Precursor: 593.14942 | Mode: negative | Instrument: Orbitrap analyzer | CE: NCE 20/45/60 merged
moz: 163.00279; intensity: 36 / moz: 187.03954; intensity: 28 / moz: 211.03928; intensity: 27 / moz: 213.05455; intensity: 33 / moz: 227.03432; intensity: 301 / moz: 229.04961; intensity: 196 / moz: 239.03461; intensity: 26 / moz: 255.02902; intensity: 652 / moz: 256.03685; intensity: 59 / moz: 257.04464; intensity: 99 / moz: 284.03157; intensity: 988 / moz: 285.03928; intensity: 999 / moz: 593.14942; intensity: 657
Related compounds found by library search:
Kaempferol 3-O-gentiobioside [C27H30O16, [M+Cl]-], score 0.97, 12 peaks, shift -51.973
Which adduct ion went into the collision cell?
[M-H]-
Possible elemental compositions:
C24H33ClF6N2O2S2 (-1.5 ppm), C19H39ClF3N2O7PS2 (-1.7 ppm), C27H30O15 (-3.0 ppm), C21H32Cl2N8O6S (+4.1 ppm); 453 CHNOPSFCl formulas within 5 ppm
Formula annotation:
C27H30O15
Give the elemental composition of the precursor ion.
C27H29O15-
Fragmentation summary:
285.03928 C15H9O6-, 284.03157 C15H8O6-, 257.04464 C14H9O5-, 256.03685 C14H8O5-, 255.02902 C14H7O5-
Chemical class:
Flavonoids / Flavonoid glycosides
Biosynthetic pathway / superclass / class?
Shikimates and Phenylpropanoids / Flavonoids / Flavonols
Which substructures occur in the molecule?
phenol; alcohol; glycoside; benzene ring
Report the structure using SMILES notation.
CC1OC(OCC2OC(Oc3c(-c4ccc(O)cc4)oc4cc(O)cc(O)c4c3=O)C(O)C(O)C2O)C(O)C(O)C1O
Putative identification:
Nicotiflorin
Which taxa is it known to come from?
Ginkgo biloba, Camellia sinensis, Prunus avium, Morinda morindoides, among others
